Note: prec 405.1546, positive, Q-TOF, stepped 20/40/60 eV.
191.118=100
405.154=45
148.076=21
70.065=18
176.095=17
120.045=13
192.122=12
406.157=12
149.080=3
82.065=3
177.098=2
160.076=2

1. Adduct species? [M+H]+
2. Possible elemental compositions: C9H22ClF5N8O2 (-0.3 ppm), C15H17FN10O3 (+1.0 ppm), C15H25FN6O2S2 (+2.2 ppm), C20H19F3N4O2 (+3.2 ppm), C18H24N6OS2 (+5.0 ppm); 154 CHNOPSFCl formulas within 10 ppm
3. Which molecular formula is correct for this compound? C20H19F3N4O2
4. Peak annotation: 191.118 C11H15N2O+, 148.076 C9H10NO+, 70.065 C4H8N+
5. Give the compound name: 2-[4-({3-[3-(trifluoromethyl)phenyl]-1,2,4-oxadiazol-5-yl}methyl)piperazin-1-yl]phenol
6. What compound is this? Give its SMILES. Oc1ccccc1N1CCN(Cc2nc(-c3cccc(C(F)(F)F)c3)no2)CC1
